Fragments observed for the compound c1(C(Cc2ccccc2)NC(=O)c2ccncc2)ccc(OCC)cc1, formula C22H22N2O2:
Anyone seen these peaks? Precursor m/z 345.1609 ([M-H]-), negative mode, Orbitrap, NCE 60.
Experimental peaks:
strong, above 30% of base peak: 225.067 [C13H9N2O2-]. medium, 5-30%: 118.030 [C7H4NO-] 121.029. weak, below 5%: 41.998 [CNO-].
